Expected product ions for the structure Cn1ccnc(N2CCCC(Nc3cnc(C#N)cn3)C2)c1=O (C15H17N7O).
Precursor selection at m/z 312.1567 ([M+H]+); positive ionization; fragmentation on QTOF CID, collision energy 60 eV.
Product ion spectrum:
strong (>30%): 83.060 [C4H7N2+] 104.025 [C5H2N3+] 109.040 [C5H5N2O+] 111.056 [C5H7N2O+] 138.067 [C6H8N3O+] 145.051 [C7H5N4+] 150.067 [C7H8N3O+] 164.082 [C8H10N3O+]
